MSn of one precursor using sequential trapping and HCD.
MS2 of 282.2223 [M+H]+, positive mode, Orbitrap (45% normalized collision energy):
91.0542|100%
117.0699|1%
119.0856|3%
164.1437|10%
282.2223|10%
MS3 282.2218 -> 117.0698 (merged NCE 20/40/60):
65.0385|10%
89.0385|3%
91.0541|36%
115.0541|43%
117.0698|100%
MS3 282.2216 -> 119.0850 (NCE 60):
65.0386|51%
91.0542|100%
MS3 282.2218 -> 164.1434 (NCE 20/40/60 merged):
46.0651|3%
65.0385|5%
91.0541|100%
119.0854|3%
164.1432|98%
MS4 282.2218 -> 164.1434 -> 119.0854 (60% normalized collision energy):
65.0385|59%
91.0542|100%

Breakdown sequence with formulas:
C20H28N+ -(C11H19N)-> C9H9+
C20H28N+ -(C11H17N)-> C9H11+
C20H28N+ -(C9H10)-> C11H18N+ -(C2H7N)-> C9H11+
- Best-fit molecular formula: C20H27N
- Can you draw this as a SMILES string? C(CCN(CC)CCCc1ccccc1)c1ccccc1
- Name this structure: Alverine
